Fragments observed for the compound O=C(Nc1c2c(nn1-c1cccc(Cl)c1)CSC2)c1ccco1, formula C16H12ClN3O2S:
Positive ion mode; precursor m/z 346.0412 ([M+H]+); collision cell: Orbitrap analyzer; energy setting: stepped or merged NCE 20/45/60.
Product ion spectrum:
95.0125 95 C5H3O2+
173.0295 4
232.0275 3 C11H7ClN3O+
235.0095 12 C11H8ClN2S+
300.0541 6 C15H11ClN3O2+
346.0415 100 C16H13ClN3O2S+
